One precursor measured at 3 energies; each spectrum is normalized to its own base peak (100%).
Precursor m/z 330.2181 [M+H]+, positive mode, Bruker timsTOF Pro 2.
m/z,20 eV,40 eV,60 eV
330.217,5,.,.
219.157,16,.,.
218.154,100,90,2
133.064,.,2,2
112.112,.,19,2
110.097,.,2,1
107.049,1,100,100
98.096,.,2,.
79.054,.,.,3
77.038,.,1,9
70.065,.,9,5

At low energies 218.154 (C14H20NO+) dominates the spectrum; 107.049 (C7H7O+) does so at high energies.
Q: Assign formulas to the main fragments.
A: 218.154 C14H20NO+; 112.112 C7H14N+; 107.049 C7H7O+
Q: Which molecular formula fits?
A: C19H27N3O2
Q: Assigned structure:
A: CC(C)c1nnc(CN2CCC(CCc3ccc(O)cc3)CC2)o1
